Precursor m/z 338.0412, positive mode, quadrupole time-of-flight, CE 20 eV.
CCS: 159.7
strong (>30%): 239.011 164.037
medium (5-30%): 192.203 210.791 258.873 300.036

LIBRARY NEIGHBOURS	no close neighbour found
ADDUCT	[M+H]+
FORMULA	C11H10F3N3O4S
PRECURSOR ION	C11H11F3N3O4S+
SMILES	COC(=O)c1ccc2c(S(=O)(=O)NCC(F)(F)F)ncn2c1
